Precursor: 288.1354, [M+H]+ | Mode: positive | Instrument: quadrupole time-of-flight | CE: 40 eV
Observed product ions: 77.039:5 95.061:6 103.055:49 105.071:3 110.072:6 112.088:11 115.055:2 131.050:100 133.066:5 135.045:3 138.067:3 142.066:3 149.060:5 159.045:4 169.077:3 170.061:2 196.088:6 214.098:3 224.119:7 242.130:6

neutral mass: 287.1270
precursor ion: C15H18N3O3+
fragments: 242.130 C14H16N3O+; 224.119 C14H14N3+; 196.088 C12H10N3+; 131.050 C9H7O+; 112.088 C5H10N3+; 110.072 C5H8N3+; 103.055 C8H7+; 95.061 C5H7N2+
neutral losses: CH2O2 (formic acid (or H2O + CO)) to 242.130
diagnostic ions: 77.039 = phenyl
formula: C15H17N3O3
rdbe: 9
smiles: C(CC(=O)Nc1cnn(CC)c1)c1ccccc1C(=O)O
name: 2-{2-[(1-ethyl-1H-pyrazol-4-yl)carbamoyl]ethyl}benzoic acid
